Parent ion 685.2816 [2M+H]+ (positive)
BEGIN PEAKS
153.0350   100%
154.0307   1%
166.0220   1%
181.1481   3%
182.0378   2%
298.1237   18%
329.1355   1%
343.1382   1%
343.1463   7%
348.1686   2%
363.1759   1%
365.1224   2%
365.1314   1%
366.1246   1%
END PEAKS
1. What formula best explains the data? C19H19FN2O3
2. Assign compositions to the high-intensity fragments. 298.1237 C18H17FNO2+, 153.0350 C8H6FO2+
3. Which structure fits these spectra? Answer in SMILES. COc1ccc(F)cc1C(=O)N1CCC(C(N)=O)(c2ccccc2)C1
4. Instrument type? Bruker timsTOF Pro 2
5. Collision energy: 60 eV
6. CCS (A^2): 258.5
